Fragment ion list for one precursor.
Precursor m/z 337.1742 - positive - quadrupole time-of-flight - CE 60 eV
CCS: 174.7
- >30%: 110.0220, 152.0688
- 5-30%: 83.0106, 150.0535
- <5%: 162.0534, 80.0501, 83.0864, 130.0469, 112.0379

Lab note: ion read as [M+H]+, so M = 337.1742 - 1.0073 = 336.1669 Da.
Taking C15H23F3N2O3 from the 43 candidates at 10 ppm (+2.5 ppm error, RDBE 4).
Fragment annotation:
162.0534 C7H7F3N+, loss of C8H17NO3
152.0688 C6H9F3N+, loss of C9H15NO3
150.0535 C6H7F3N+, loss of C9H17NO3
110.0220 C3H3F3N+, loss of C12H21NO3
83.0106 C2H2F3+, loss of C13H22N2O3
The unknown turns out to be 2-{N-cyclohexyl-1-[1-(2,2,2-trifluoroethyl)pyrrolidin-3-yl]formamido}acetic acid; its formula is C15H23F3N2O3 and its SMILES is O=C(O)CN(C(=O)C1CCN(CC(F)(F)F)C1)C1CCCCC1.
